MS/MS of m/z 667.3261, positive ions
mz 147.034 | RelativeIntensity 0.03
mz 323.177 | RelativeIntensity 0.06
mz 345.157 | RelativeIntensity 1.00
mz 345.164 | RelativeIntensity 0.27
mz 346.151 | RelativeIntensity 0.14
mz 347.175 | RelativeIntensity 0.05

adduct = [2M+Na]+
formula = C20H22N2O2
fragments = 345.157 C20H22N2NaO2+
groups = carboxylic acid; tertiary amine; benzene ring; pyridine; pyrrolidine
smiles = O=C(O)c1cccnc1CN1CC(c2ccccc2)C2(CCC2)C1
instrument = Bruker timsTOF Pro 2
collision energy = 20 eV
ccs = 267.6
